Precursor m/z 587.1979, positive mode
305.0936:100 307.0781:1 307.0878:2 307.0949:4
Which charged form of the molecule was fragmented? [2M+Na]+
Proposed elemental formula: C13H18N2O3S
Best-matching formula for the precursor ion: C26H36N4NaO6S2+
Instrument: Bruker timsTOF Pro 2
Which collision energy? 40 eV
CCS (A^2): 232.7
